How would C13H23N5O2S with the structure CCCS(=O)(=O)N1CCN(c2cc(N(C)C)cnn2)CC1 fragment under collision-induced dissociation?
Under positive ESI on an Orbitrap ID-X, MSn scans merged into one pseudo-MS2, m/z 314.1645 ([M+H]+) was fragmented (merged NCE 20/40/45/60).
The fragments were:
large [above 30% of base peak] | 122.0712 [C6H8N3+]; 139.0977 [C6H11N4+]; 151.0978 [C7H11N4+]; 314.1643 [C13H24N5O2S+]
medium [5-30%] | 67.0416 [C4H5N+]; 68.0494 [C4H6N+]; 80.0368 [C4H4N2+]; 81.0446 [C4H5N2+]; 95.0603; 123.0664 [C5H7N4+]; 138.0900 [C6H10N4+]; 163.0978 [C8H11N4+]; 165.1135 [C8H13N4+]; 177.1136 [C9H13N4+]; 206.1400 [C10H16N5+]; 208.1557 [C10H18N5+]
small [below 5%] | 54.0338 [C3H4N+]; 70.0650 [C4H8N+]; 95.0477 [C4H5N3+]; 110.0838
